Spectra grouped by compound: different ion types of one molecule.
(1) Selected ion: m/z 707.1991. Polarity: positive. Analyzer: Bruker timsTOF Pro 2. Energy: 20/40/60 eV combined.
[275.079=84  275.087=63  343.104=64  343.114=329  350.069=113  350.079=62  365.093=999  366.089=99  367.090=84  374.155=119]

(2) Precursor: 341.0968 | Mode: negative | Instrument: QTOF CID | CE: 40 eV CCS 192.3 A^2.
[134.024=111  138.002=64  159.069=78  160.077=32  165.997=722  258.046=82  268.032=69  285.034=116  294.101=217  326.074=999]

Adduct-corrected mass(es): 342.1049 from 707.1991 as [2M+Na]+, 342.1041 from 341.0968 as [M-H]-.
- Candidate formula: C18H18N2O3S
- Which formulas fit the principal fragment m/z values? from the [M-H]- precursor, 326.074 C17H14N2O3S-, 285.034 C14H9N2O3S-, 258.046 C13H10N2O2S-, 165.997 C7H4NO2S-, 159.069 C10H9NO-
- Structure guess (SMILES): CS(=O)c1ccc(NC(=O)c2cccc(NC(=O)C3CC3)c2)cc1
